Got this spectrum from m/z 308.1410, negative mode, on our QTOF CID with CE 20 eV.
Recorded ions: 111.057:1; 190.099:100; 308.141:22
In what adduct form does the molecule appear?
[M-H]-
Enter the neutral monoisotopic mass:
309.1477
What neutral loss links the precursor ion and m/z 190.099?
C8H6O
So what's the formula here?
C18H19N3O2
Elucidated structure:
O=C(NC1CCN(C(=O)Cc2ccccc2)C1)c1ccncc1
